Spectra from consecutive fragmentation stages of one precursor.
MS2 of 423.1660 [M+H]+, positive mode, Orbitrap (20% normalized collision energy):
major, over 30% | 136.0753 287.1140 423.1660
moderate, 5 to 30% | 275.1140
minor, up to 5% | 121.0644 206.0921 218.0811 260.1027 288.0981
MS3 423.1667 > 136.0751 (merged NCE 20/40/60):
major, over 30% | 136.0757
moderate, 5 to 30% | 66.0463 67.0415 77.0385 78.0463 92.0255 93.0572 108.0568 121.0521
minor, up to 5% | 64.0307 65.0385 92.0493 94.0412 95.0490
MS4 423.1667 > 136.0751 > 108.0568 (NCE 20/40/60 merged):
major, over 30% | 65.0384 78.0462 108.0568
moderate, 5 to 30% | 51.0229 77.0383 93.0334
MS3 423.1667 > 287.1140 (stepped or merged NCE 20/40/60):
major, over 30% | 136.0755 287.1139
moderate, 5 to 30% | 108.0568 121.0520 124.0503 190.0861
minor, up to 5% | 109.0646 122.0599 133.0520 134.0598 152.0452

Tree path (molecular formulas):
C22H23N4O5+ -(C14H13N3O4)-> C8H10NO+ -(CH2N)-> C7H8O+
C22H23N4O5+ -(C8H8O2)-> C14H15N4O3+
- Based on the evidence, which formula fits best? C22H22N4O5
- Resolved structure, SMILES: COc1ccc(N2CC(c3nnc(NC(=O)COc4ccc(C)cc4)o3)CC2=O)cc1
